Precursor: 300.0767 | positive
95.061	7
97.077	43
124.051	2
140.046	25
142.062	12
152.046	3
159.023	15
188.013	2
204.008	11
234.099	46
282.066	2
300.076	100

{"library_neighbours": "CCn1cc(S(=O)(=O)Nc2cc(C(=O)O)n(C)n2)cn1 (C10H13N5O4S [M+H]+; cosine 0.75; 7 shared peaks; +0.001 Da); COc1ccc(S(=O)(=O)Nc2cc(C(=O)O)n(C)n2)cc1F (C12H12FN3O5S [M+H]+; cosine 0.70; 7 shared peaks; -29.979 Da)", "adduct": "[M+H]+", "candidate_formulas": "C10H13N5O4S (+2.0 ppm), C13H9F4N3O (+4.2 ppm), C7H12ClF2N7O2 (-5.0 ppm); 47 CHNOPSFCl formulas within 10 ppm", "formula": "C10H13N5O4S", "fragments": "204.008 C5H6N3O4S+, 159.023 C5H7N2O2S+, 142.062 C5H8N3O2+, 140.046 C5H6N3O2+, 97.077 C5H9N2+", "smiles": "Cn1nc(NS(=O)(=O)c2c(C)n[nH]c2C)cc1C(=O)O", "instrument": "Bruker timsTOF Pro 2", "collision_energy": "20 eV", "ccs": "168.1"}
